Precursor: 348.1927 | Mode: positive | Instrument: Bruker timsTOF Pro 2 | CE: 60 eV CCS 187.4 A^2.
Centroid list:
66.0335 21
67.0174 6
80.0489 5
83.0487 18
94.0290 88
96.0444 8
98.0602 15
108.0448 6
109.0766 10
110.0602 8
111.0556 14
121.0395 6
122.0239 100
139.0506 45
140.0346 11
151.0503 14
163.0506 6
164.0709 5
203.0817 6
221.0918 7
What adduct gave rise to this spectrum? [M+H]+. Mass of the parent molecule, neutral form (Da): 347.1845. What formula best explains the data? C18H25N3O4. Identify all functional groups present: amide; alcohol; pyridine; piperidine. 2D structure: c1(OC2CCCCC2)cc(C(=O)N2CCC(O)(C(N)=O)CC2)ccn1. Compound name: 1-[2-(cyclohexyloxy)pyridine-4-carbonyl]-4-hydroxypiperidine-4-carboxamide.
